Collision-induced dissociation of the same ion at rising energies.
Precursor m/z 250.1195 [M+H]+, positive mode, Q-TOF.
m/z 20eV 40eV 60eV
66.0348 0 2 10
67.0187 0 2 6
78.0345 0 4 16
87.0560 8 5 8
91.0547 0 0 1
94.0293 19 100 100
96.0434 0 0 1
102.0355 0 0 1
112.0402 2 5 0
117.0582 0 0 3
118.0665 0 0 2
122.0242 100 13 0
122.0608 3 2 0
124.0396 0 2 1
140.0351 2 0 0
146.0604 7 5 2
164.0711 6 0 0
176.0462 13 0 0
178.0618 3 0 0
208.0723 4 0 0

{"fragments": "176.0462 C8H6N3O2+; 94.0293 C5H4NO+; 78.0345 C5H4N+; 66.0348 C4H4N+", "formula": "C12H15N3O3", "smiles": "COCc1noc(-c2ncccc2OC(C)C)n1"}
